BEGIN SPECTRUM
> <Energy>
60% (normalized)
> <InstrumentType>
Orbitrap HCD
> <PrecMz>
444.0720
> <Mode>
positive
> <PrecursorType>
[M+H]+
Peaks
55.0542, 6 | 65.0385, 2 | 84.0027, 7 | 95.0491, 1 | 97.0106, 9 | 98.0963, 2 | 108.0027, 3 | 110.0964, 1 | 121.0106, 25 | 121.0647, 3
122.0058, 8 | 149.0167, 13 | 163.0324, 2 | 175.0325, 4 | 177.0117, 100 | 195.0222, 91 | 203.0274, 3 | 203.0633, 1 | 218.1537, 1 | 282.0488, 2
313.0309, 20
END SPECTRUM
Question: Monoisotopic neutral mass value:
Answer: 443.0643
Question: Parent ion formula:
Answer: C17H22N3O5S3+
Question: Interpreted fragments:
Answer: 195.0222 C8H7N2O2S+, 177.0117 C8H5N2OS+, 149.0167 C7H5N2S+, 84.0027 C4H4S+, 55.0542 C4H7+
Question: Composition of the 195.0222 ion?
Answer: C8H7N2O2S+
Question: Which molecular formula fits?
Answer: C17H21N3O5S3
Question: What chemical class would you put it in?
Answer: Organic acids and derivatives > Carboxylic acids and derivatives > Carboxylic acid derivatives
Question: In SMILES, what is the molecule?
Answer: c1c(C(=O)N(C)C2CCS(=O)(=O)C2)nn(C2CCS(=O)(=O)C2)c1-c1cccs1
